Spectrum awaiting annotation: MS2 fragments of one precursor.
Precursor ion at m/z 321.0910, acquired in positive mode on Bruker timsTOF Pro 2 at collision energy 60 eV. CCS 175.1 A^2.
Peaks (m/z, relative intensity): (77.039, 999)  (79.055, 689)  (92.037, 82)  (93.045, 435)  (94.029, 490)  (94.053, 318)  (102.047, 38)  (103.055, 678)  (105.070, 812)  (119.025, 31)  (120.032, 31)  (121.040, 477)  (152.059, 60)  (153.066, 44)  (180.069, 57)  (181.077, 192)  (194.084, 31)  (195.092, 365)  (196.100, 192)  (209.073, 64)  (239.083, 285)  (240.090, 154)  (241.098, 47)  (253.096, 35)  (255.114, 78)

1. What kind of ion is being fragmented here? [M+H]+
2. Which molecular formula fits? C15H16N2O4S
3. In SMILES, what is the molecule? c1c(S(=O)(=O)Nc2cc(C(=O)OC)ccn2)ccc(C)c1C
